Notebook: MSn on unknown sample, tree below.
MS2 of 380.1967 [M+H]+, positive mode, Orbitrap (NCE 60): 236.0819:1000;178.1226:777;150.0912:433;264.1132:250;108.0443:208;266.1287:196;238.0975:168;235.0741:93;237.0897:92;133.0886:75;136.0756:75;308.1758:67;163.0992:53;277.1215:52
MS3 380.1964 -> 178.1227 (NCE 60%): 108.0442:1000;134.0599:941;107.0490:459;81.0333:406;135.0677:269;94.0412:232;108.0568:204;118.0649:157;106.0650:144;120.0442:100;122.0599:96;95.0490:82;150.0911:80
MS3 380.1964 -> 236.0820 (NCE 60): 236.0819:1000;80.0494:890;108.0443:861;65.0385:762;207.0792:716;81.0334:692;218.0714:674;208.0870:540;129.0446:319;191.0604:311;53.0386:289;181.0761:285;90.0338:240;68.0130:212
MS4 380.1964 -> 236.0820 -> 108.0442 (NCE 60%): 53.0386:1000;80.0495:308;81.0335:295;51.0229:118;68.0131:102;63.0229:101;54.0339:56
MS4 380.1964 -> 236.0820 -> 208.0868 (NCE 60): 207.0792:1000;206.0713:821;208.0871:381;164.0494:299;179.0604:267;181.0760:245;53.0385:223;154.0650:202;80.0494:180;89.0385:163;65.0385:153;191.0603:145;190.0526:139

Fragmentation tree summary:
C22H26N3O3+ -(C11H10N2O2)-> C11H16NO+
Formula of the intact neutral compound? C22H25N3O3. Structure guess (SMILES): CCCN(c1ccc(OCC)cc1)c1nc(C(=O)OCC)nc2ccccc12.
